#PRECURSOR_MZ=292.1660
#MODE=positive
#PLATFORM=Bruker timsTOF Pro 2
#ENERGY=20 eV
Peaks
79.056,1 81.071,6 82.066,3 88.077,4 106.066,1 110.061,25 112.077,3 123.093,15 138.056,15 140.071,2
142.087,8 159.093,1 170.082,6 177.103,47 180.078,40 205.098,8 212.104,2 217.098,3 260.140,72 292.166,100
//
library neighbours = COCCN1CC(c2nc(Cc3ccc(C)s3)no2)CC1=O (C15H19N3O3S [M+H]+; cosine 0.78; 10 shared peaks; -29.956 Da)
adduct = [M+H]+
formula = C15H21N3O3
smiles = CC1(c2noc(C3CC(=O)N(CCOC)C3)n2)CC(=C)C1
